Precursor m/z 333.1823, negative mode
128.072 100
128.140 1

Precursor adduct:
[M-H]-
Neutral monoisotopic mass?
334.1893
Chemical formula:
C18H26N2O4
Parent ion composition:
C18H25N2O4-
rdbe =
7
Identify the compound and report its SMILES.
CC(C)c1ccccc1OCCNC(=O)N1CCCC(C(=O)O)C1
Instrument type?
Bruker timsTOF Pro 2
Which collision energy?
40 eV
CCS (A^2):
187.7
